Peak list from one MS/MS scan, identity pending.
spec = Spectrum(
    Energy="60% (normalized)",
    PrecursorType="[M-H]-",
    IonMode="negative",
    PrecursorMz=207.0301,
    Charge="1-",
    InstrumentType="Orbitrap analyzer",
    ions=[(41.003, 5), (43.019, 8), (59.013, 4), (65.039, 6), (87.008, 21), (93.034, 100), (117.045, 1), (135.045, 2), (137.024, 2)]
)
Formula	C10H8O5
Smiles	C=C(Oc1cccc(C(=O)O)c1)C(=O)O
Name	3-[(1-Carboxyvinyl)oxy]benzoic acid
Main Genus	Streptomyces
